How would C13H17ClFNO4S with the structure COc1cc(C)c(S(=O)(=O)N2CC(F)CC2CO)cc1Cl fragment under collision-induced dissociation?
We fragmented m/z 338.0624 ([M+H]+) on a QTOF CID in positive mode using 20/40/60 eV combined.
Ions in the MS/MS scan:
LARGE (> 30 %):
102.072 [C5H9FN+] 105.034 [C7H5O+] 155.026 [C8H8ClO+] 218.988
MEDIUM (5–30 %):
77.039 [C6H5+] 82.065 [C5H8N+] 89.039 [C7H5+] 91.055 [C7H7+] 112.008 125.016 [C7H6Cl+] 157.042 [C8H10ClO+] 162.023 171.021 182.029 [C5H9FNO3S+] 320.053 [C13H16ClFNO3S+] 338.062 [C13H18ClFNO4S+]
